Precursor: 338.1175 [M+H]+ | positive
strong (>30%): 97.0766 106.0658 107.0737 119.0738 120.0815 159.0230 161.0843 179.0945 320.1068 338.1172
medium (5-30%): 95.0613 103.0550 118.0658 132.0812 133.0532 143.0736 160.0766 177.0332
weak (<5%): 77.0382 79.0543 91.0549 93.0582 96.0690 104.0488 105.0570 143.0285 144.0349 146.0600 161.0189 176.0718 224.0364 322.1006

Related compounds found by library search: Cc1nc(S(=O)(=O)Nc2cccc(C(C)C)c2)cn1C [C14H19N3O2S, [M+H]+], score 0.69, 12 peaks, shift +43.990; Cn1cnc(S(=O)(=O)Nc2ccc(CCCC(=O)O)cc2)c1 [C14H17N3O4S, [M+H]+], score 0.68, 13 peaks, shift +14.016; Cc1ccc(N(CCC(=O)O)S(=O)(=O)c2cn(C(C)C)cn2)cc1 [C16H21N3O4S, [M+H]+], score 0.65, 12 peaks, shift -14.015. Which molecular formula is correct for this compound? C15H19N3O4S. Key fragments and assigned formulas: 320.1068 C15H18N3O3S+, 120.0815 C8H10N+, 107.0737 C7H9N+. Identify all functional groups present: carboxylic acid, aniline nitrogen, sulfonamide, benzene ring, imidazole. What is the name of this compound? 4-[3-(1,2-dimethyl-1H-imidazole-4-sulfonamido)phenyl]butanoic acid. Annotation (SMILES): c1ccc(NS(=O)(=O)c2cn(C)c(C)n2)cc1CCCC(=O)O. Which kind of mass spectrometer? Bruker timsTOF Pro 2. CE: 20/40/60 eV combined. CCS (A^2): 168.4.
